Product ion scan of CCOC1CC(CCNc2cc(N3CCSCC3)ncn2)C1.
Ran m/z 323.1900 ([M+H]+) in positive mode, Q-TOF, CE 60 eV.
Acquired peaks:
```text
    (123.067 20) C5H7N4+
    (135.067 56) C6H7N4+
    (137.083 25) C6H9N4+
    (149.083 26) C7H9N4+
    (152.028 12) C6H6N3S+
    (153.023 63)
    (153.048 17)
    (163.098 13) C8H11N4+
    (169.055 11) C6H9N4S+
    (181.055 66) C7H9N4S+
    (197.086 17) C8H13N4S+
    (209.086 100) C9H13N4S+
```
